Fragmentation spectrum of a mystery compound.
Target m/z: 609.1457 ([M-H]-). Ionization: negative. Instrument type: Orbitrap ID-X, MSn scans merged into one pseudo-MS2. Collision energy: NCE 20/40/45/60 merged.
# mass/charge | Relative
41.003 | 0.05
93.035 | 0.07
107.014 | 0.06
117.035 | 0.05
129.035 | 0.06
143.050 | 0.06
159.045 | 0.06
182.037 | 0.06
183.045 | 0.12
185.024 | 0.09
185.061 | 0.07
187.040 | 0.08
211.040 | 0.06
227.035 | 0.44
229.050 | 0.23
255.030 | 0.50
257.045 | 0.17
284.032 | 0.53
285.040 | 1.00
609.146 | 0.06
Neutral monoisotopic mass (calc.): 610.1534. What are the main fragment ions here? 285.040 C15H9O6-; 284.032 C15H8O6-; 257.045 C14H9O5-; 255.030 C14H7O5-; 107.014 C6H3O2-; 93.035 C6H5O-; 41.003 C2HO-. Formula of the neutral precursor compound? C27H30O16. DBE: 13. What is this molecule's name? Kaempferol 3-O-gentiobioside. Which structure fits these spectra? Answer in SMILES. O=c1c(OC2OC(COC3OC(CO)C(O)C(O)C3O)C(O)C(O)C2O)c(-c2ccc(O)cc2)oc2cc(O)cc(O)c12. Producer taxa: Senna alata, Tribulus terrestris, Meconopsis horridula, Meconopsis grandis and 4 more.
